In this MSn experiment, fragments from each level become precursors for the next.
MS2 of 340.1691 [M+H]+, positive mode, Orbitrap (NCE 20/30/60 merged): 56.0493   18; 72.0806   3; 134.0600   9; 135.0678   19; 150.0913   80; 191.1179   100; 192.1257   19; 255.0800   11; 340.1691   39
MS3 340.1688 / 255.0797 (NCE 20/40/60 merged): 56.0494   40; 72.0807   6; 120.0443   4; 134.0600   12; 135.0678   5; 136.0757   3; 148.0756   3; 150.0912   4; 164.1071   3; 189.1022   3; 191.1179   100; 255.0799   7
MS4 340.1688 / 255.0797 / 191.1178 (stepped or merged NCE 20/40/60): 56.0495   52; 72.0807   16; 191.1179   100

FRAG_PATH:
C16H26N3O3S+, minus C5H11N gives C11H15N2O3S+, minus O2S gives C11H15N2O+
Anyone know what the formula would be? C16H25N3O3S
Candidate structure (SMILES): C1CN(S(=O)(=O)N2CCC(C)C2)CCN1c1ccccc1OC
